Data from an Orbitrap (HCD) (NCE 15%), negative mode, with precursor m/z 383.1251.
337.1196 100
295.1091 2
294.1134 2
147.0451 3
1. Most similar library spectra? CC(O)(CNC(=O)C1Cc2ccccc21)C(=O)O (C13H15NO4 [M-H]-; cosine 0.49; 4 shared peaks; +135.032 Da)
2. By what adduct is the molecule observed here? [M+HCOO]-
3. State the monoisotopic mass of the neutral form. 338.1267
4. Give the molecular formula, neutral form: C19H18N2O4
5. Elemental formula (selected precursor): C20H19N2O6-
6. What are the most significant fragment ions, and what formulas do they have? 337.1196 C19H17N2O4-, 147.0451 C9H7O2-
7. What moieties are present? lactone; amide; benzene ring
8. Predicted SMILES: CCC(=O)Nc1ccc(NC(=O)CC2OC(=O)c3ccccc32)cc1
